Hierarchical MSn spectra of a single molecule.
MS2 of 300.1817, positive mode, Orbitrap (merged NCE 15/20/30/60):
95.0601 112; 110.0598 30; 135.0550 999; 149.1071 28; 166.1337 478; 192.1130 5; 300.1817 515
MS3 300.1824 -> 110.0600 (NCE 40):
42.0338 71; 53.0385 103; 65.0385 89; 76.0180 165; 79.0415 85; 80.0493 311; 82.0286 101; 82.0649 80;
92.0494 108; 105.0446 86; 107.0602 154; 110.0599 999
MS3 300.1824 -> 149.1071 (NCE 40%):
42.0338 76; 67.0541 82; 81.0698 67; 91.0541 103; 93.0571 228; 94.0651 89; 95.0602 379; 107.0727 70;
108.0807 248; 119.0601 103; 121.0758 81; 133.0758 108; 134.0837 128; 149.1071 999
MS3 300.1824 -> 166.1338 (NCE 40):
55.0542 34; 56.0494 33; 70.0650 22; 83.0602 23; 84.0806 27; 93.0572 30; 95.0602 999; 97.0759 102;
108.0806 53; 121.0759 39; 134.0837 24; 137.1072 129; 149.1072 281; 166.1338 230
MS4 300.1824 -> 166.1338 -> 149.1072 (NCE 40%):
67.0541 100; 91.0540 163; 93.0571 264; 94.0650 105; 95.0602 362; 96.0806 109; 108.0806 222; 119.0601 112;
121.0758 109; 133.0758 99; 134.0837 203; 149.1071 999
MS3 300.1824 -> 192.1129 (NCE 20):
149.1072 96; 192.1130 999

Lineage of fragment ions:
C16H22N5O+ -(C10H14N4)-> C6H8NO+
C16H22N5O+ -(C7H9N3O)-> C9H13N2+
C16H22N5O+ -(C7H6N2O)-> C9H16N3+ -(H3N)-> C9H13N2+
C16H22N5O+ -(C6H8N2)-> C10H14N3O+
Question: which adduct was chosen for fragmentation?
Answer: [M+H]+
Question: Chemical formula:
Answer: C16H21N5O
Question: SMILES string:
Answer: Cc1cc(NC(=O)N2CCC(Cc3cnn(C)c3)C2)ccn1
